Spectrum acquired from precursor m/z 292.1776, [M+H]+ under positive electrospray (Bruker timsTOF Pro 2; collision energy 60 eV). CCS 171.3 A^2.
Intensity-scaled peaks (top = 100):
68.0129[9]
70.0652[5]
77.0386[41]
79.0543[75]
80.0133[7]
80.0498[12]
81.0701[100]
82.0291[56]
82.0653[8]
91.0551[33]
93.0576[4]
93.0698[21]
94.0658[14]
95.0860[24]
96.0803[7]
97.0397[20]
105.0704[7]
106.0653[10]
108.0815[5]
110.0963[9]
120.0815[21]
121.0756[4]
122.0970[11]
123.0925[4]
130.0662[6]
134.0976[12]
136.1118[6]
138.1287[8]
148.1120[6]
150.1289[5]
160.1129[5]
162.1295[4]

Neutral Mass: 291.1695
Precursor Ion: C14H22N5O2+
Fragments: 91.0551 C7H7+; 82.0291 C4H4NO+; 81.0701 C6H9+; 79.0543 C6H7+; 77.0386 C6H5+
Formula: C14H21N5O2
Rdbe: 7
Groups: amide, pyrrolidine
Smiles: NC(=O)Cn1cc(C(=O)N2CCCC2C2CCCC2)nn1
